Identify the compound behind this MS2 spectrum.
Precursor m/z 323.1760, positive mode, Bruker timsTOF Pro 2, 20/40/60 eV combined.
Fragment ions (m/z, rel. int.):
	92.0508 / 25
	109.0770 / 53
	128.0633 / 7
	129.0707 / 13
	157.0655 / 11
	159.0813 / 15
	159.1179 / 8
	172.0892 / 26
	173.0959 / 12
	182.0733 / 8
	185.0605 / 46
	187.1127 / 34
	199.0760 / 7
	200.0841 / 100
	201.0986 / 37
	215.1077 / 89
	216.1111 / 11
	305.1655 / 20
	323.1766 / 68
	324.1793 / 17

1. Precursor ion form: [M+H]+
2. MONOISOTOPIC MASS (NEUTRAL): 322.1681
3. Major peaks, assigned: 215.1077 C14H15O2+; 200.0841 C13H12O2+; 187.1127 C13H15O+; 185.0605 C12H9O2+; 109.0770 C6H9N2+
4. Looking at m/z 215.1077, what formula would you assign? C14H15O2+
5. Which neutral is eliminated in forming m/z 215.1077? C6H8N2
6. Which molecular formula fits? C20H22N2O2
7. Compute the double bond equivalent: 11
8. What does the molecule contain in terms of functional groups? amide, benzene ring, pyridine
9. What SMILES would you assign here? Cc1cc2c(cc1C)C1(CCO2)CC1C(=O)NCc1ccccn1
